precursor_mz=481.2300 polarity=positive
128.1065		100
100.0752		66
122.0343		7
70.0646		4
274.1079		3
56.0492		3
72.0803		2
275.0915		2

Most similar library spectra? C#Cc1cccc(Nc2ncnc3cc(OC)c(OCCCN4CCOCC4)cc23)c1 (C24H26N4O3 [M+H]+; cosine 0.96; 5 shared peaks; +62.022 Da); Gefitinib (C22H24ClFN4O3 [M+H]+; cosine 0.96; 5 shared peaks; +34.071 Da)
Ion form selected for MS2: [M+H]+
Molecular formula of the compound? C23H28N8O4
Product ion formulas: 128.1065 C7H14NO+; 122.0343 C5H4N3O+; 100.0752 C5H10NO+
Which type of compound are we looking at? Diazanaphthalenes / Benzodiazines
Identify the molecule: Copanlisib
Which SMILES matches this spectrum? COc1c(OCCCN2CCOCC2)ccc2c3n(c(=NC(=O)c4cnc(N)nc4)nc12)CCN3
MS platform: Orbitrap ID-X
Collision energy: 60% (normalized)
